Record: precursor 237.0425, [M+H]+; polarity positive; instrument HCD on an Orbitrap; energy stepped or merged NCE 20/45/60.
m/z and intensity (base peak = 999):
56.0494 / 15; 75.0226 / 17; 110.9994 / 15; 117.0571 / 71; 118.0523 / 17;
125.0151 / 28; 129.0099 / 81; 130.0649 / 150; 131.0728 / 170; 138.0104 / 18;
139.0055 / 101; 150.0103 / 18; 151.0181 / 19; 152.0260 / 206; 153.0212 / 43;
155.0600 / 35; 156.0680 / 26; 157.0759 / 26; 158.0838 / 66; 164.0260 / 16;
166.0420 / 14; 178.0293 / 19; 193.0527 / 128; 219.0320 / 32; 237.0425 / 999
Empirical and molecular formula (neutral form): C11H9ClN2O2
Structural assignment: c1nn(-c2ccc(Cl)cc2)c(C)c1C(=O)O
